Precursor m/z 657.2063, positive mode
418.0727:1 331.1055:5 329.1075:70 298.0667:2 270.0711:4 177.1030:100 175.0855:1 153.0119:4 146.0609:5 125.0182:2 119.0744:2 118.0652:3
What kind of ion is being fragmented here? [2M+H]+
So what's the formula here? C16H16N4O2S
For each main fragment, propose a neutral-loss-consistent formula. 270.0711 C14H12N3OS+, 177.1030 C10H13N2O+, 153.0119 C6H5N2OS+, 146.0609 C9H8NO+, 118.0652 C8H8N+
Report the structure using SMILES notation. CNC(=O)Cc1ccc(NCc2nc(-c3cccs3)no2)cc1
Give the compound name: N-methyl-2-[4-({[3-(thiophen-2-yl)-1,2,4-oxadiazol-5-yl]methyl}amino)phenyl]acetamide
Instrument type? Bruker timsTOF Pro 2
Which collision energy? stepped 20/40/60 eV
CCS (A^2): 238.6
